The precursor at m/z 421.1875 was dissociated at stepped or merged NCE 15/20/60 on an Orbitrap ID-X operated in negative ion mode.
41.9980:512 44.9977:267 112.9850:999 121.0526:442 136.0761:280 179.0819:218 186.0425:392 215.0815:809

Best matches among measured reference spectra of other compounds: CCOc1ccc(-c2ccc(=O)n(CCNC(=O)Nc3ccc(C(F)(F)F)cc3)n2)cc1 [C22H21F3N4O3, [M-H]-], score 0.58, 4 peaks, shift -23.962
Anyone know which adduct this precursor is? [M-H]-
Exact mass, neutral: 422.1954
Possible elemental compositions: C19H30F3N2O3P (+0.4 ppm), C17H33F3O6S (-0.5 ppm), C23H26N4O4 (-1.5 ppm), C23H29ClF2N2O (+2.7 ppm); 65 CHNOPSFCl formulas within 5 ppm
What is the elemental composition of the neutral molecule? C23H26N4O4
Deduced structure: Cc1ccc(OC)c(NC(=O)NCCn2nc(-c3ccc(OCC)cc3)ccc2=O)c1
